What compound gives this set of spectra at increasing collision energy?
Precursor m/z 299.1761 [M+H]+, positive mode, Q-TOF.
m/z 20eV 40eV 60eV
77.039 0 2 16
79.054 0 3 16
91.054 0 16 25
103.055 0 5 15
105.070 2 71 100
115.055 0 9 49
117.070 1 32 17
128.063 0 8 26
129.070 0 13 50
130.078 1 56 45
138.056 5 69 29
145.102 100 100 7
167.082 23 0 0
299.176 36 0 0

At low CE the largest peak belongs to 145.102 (C11H13+); by high CE, 105.070 (C8H9+) is largest.
Q: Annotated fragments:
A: 167.082 C8H11N2O2+; 145.102 C11H13+; 138.056 C7H8NO2+; 130.078 C10H10+; 129.070 C10H9+; 128.063 C10H8+; 117.070 C9H9+; 115.055 C9H7+
Q: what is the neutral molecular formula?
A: C18H22N2O2
Q: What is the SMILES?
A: C1CC(c2cccc(C)c2)N(C(=O)c2cc(C(C)C)on2)C1
